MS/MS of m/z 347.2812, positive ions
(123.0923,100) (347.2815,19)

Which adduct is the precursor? [M+H]+
Possible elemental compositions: C20H34N4O (+1.9 ppm), C20H42S2 (+3.3 ppm), C19H38O5 (+5.8 ppm), C17H38N4OS (-7.8 ppm), C20H39FOS (+9.7 ppm); 9 CHNOPSFCl formulas within 10 ppm
What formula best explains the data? C20H34N4O
Proposed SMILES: CCc1nn(C)cc1CN1CCC(NC(=O)CC2CCCCC2)CC1
MS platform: Bruker timsTOF Pro 2
Collision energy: 20 eV
Collision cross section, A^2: 191.5
